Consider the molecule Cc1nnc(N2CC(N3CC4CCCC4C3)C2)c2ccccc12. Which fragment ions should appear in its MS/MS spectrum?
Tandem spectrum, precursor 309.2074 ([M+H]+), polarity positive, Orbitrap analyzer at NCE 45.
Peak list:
{"peaks": [[124.1117, 1.00, "C8H14N+"], [136.1118, 0.08, "C9H14N+"], [150.1275, 0.14, "C10H16N+"], [172.0868, 0.51, "C10H10N3+"], [186.1025, 0.13, "C11H12N3+"], [198.1025, 0.87, "C12H12N3+"], [200.1182, 0.09, "C12H14N3+"], [309.2080, 0.12, "C19H25N4+"]]}
